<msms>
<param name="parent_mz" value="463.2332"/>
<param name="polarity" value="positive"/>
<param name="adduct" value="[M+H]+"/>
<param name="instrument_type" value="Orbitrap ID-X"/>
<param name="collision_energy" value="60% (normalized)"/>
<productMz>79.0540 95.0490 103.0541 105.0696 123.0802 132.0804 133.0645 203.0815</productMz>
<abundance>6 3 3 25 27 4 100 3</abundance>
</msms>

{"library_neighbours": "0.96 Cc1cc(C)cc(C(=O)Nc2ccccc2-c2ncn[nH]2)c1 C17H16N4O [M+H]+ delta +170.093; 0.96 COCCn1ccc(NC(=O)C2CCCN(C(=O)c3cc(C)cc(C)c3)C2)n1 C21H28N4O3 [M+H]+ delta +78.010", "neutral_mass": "462.2267", "candidate_formulas": "C23H34ClF3N2O2 (-0.4 ppm), C18H31F5N4O4 (-1.3 ppm), C26H30N4O4 (-1.7 ppm), C22H39Cl2F3O2 (-4.3 ppm); 86 CHNOPSFCl formulas within 5 ppm", "formula": "C26H30N4O4", "smiles": "Cc1cc(C)cc(C(=O)N2CCCC(C(=O)NCc3cccc(C4(C)NC(=O)NC4=O)c3)C2)c1"}
